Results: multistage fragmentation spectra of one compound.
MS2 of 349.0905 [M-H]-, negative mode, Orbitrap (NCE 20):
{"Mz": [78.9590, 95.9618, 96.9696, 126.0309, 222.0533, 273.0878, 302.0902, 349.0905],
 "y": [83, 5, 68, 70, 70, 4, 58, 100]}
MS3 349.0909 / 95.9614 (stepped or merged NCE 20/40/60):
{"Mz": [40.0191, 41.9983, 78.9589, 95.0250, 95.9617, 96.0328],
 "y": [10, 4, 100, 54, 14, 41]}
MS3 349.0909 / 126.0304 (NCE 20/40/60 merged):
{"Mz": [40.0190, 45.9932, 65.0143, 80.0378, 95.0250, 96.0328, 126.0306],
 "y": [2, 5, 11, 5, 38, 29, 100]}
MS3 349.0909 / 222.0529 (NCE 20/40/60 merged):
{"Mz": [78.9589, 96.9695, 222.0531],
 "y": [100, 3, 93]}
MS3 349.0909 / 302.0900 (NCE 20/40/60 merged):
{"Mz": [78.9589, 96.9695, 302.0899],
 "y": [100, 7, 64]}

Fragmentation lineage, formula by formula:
C11H18N4O7P-, minus C11H17N4O3 gives HO4P-
C11H18N4O7P-, minus C7H14NO5P gives C4H4N3O2-
C11H18N4O7P-, minus C4H5N3O2 gives C7H13NO5P-
C11H18N4O7P-, minus HNO2 gives C11H17N3O5P-
Q: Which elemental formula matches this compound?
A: C11H19N4O7P
Q: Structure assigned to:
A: Dextrorotation nimorazole phosphate ester
Q: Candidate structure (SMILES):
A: N1(CC(Cn2c([N+](=O)[O-])cnc2C)OP(=O)(O)O)CCOCC1
